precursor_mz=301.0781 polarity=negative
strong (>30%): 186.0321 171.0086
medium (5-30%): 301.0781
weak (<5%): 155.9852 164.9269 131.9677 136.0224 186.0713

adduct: [M-H]-
candidate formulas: C13H19ClN2O2S (-0.7 ppm), C10H14N4O7 (-2.9 ppm), C10H17ClF2N2O4 (+2.9 ppm); 27 CHNOPSFCl formulas within 5 ppm
formula: C13H19ClN2O2S
smiles: C(NC(=S)Nc1cc(OC)c(Cl)cc1OC)C(C)C
instrument: Orbitrap ID-X
collision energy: 20% (normalized)
